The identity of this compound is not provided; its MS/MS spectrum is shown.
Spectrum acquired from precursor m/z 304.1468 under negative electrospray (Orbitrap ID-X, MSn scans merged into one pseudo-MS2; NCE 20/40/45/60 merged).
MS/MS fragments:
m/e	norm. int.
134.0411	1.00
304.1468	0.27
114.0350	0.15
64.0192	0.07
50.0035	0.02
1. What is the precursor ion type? [M-H]-
2. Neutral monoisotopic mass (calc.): 305.1540
3. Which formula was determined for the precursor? C16H19FN3O2-
4. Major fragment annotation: 134.0411 C8H5FN-, 114.0350 C8H4N-, 64.0192 C4H2N-
5. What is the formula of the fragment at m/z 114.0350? C8H4N-
6. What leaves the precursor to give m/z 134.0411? C8H14N2O2
7. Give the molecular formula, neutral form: C16H20FN3O2
8. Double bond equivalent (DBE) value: 8
9. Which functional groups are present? amide; tertiary amine; benzene ring; indole; morpholine; aryl fluoride
10. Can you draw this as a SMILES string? O=C(NCCCN1CCOCC1)c1cc2cc(F)ccc2[nH]1
